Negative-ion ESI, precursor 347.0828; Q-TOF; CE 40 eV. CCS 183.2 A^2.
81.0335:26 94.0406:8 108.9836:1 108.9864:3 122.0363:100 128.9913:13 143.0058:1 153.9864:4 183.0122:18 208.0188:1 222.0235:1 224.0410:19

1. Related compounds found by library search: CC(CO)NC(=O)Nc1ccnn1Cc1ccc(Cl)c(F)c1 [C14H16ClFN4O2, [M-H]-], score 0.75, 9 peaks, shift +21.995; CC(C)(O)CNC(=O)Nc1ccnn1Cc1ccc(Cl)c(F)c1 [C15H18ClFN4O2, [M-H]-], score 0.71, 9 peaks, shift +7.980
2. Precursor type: [M-H]-
3. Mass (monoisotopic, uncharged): 348.0902
4. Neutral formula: C15H14ClFN6O
5. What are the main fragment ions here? 224.0410 C10H8ClFN3-; 128.9913 C6H3ClF-; 122.0363 C5H4N3O-; 94.0406 C4H4N3-
6. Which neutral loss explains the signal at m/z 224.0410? C5H5N3O
7. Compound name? 1-{1-[(4-chloro-3-fluorophenyl)methyl]-1H-pyrazol-5-yl}-3-(3-methyl-1H-pyrazol-4-yl)urea
8. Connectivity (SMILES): Cc1n[nH]cc1NC(=O)Nc1ccnn1Cc1ccc(Cl)c(F)c1
